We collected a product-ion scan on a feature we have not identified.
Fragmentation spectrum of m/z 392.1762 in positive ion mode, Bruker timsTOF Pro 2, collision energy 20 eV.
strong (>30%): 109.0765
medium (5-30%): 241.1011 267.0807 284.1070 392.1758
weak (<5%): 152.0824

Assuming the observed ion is [M+H]+, M is 392.1762 - 1.0073 = 391.1689 Da.
formula_candidates=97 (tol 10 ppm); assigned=C18H25N5O3S; error=+2.8 ppm; rdbe=9
Observed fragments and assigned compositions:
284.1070 C12H18N3O3S+, loss of C6H8N2
267.0807 C12H15N2O3S+, loss of C6H11N3
241.1011 C11H17N2O2S+, loss of C7H9N3O
152.0824 C7H10N3O+, loss of C11H16N2O2S
109.0765 C6H9N2+, loss of C12H17N3O3S
Proposed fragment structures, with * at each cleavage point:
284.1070 *NC(=O)N1CCc2c(cccc2S(=O)(=O)N(C)C)C1
267.0807 *C(=O)N1CCc2c(cccc2S(=O)(=O)N(C)C)C1
241.1011 *N1CCc2c(cccc2S(=O)(=O)N(C)C)C1
152.0824 *C(=O)NC(C)c1ccn(C)n1
Identity: 5-(dimethylsulfamoyl)-N-[1-(1-methyl-1H-pyrazol-3-yl)ethyl]-1,2,3,4-tetrahydroisoquinoline-2-carboxamide, C18H25N5O3S, structure CC(NC(=O)N1CCc2c(cccc2S(=O)(=O)N(C)C)C1)c1ccn(C)n1.
Spatial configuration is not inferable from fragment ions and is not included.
